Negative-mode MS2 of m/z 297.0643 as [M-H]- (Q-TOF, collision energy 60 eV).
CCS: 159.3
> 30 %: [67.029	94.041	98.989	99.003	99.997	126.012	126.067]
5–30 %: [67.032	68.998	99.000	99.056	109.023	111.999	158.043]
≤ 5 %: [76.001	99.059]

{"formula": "C9H13F3N4O2S", "smiles": "COCCn1cnnc1SCC(=O)NCC(F)(F)F", "name": "2-{[4-(2-methoxyethyl)-4H-1,2,4-triazol-3-yl]sulfanyl}-N-(2,2,2-trifluoroethyl)acetamide"}
